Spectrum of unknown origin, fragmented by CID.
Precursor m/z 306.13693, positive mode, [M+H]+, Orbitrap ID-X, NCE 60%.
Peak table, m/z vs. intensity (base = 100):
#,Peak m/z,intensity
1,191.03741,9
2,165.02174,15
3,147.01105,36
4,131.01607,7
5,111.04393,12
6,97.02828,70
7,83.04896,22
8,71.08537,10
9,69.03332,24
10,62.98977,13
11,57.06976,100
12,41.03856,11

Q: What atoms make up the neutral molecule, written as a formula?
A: C13H23NO5S
Q: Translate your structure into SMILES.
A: COC(=O)C1(CNC(=O)CC(C)(C)C)CC1S(C)(=O)=O
